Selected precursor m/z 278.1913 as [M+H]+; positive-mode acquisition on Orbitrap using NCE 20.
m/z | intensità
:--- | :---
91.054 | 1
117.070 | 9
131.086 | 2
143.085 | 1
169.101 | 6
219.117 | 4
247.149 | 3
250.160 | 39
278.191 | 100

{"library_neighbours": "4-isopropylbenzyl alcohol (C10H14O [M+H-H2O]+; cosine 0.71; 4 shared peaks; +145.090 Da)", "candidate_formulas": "C17H24FNO (-0.6 ppm), C20H23N (+3.5 ppm), C14H25F2NO2 (-4.7 ppm); 4 CHNOPSFCl formulas within 5 ppm", "formula": "C20H23N", "precursor_ion": "C20H24N+", "fragments": "250.160 C18H20N+, 247.149 C19H19+, 219.117 C17H15+, 169.101 C13H13+, 117.070 C9H9+", "groups": "secondary amine; benzene ring", "name": "maprotiline", "smiles": "CNCCCC12CCC(c3ccccc31)c1ccccc12"}
